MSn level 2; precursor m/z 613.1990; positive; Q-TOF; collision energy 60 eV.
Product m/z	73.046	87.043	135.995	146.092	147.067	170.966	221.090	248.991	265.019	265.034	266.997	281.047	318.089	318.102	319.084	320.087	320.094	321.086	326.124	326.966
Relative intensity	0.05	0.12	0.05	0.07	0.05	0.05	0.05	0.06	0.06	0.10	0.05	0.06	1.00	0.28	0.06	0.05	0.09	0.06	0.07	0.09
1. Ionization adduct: [2M+Na]+
2. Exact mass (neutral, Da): 295.1042
3. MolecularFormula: C15H18FNO2S
4. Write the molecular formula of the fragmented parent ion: C30H36F2N2NaO4S2+
5. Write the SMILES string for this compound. c1cc(F)c2c(C)c(C(=O)NC(C)(C)CCO)sc2c1
